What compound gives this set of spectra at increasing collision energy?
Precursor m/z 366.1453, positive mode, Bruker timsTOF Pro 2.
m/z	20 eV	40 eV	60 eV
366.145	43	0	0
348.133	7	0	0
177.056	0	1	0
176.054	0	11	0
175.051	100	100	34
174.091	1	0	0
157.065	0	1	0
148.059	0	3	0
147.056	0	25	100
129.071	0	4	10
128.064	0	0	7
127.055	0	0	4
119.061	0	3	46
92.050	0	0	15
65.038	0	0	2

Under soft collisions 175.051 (C9H7N2O2+) leads; under hard collisions 147.056 (C8H7N2O+) leads.
1. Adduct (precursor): [M+H]+
2. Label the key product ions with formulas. 175.051 C9H7N2O2+; 147.056 C8H7N2O+; 119.061 C7H7N2+
3. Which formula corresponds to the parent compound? C20H19N3O4
4. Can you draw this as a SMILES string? Cn1c(=O)[nH]c2ccc(C(=O)N3CC(C(=O)O)C(c4ccccc4)C3)cc21
